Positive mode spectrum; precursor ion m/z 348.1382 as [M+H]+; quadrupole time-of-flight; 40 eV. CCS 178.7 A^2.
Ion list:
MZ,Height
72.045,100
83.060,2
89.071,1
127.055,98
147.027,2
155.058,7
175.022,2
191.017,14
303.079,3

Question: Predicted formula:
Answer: C17H21N3O3S
Question: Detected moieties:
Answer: sulfonamide; urea; benzene ring; piperazine
Question: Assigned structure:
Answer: CN(C)C(=O)N1CCN(S(=O)(=O)c2ccc3ccccc3c2)CC1
